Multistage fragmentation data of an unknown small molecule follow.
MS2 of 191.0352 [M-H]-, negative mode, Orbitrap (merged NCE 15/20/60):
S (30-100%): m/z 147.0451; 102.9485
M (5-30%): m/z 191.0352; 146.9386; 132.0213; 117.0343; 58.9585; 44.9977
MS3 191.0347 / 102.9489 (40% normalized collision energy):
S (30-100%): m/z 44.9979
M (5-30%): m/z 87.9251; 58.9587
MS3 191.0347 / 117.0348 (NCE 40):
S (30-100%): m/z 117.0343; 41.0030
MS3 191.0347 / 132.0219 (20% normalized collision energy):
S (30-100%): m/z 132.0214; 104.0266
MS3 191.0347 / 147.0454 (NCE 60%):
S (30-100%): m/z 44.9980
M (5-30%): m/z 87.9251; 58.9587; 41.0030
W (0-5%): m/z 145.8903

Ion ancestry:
C10H7O4-, minus C2H2O3 gives C8H5O-
C10H7O4-, minus C2H3O2 gives C8H4O2-
C10H7O4-, minus CO2 gives C9H7O2-
{"formula": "C10H8O4", "smiles": "COc1c(C(=O)O)oc2ccccc12"}
